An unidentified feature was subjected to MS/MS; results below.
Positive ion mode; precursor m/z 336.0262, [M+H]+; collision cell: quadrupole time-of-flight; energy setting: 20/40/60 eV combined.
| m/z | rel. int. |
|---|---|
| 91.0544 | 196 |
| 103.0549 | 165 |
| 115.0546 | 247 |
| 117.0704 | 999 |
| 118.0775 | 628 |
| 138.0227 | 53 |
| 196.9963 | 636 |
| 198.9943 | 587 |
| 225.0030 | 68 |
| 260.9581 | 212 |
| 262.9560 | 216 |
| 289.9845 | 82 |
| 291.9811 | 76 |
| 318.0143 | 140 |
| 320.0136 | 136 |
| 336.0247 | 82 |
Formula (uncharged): C12H18BrNO3S
Give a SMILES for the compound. Cc1cc(C)c(S(=O)(=O)NCCCO)c(C)c1Br
Record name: 3-bromo-N-(3-hydroxypropyl)-2,4,6-trimethylbenzene-1-sulfonamide
